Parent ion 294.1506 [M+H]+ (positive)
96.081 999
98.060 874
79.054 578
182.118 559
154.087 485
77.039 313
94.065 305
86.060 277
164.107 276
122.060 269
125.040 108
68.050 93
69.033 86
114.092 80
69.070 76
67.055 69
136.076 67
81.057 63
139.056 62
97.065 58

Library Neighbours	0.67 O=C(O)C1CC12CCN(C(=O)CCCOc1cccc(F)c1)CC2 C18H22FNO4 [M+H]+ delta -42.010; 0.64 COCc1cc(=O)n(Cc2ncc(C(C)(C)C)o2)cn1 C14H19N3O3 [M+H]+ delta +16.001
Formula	C16H20FNO3
Fragments	98.060 C5H8NO+; 96.081 C6H10N+; 79.054 C6H7+
Smiles	O=C(CCCOc1ccccc1F)N1CC(O)C2(CC2)C1
Name	4-(2-fluorophenoxy)-1-{7-hydroxy-5-azaspiro[2.4]heptan-5-yl}butan-1-one
Instrument	Bruker timsTOF Pro 2
Collision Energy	40 eV
Ccs	169.1
